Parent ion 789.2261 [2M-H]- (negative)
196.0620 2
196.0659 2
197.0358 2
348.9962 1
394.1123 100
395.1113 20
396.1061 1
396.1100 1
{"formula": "C18H17N7O2S", "smiles": "CC(Nc1ccc2nnc(-c3ccccn3)n2n1)c1cccc(S(N)(=O)=O)c1", "instrument": "Bruker timsTOF Pro 2", "collision_energy": "40 eV", "ccs": "262.5"}
